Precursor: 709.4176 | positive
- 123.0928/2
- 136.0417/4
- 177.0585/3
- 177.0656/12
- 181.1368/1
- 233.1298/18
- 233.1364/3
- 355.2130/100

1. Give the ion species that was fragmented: [2M+H]+
2. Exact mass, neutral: 354.2056
3. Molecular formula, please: C20H26N4O2
4. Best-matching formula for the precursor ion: C40H53N8O4+
5. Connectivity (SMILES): N1(C(=O)c2cc(C)nc(O)c2)CCCC(N(C)Cc2ccccn2)CC1
6. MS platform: Bruker timsTOF Pro 2
7. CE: 20/40/60 eV combined
8. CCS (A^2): 265.6
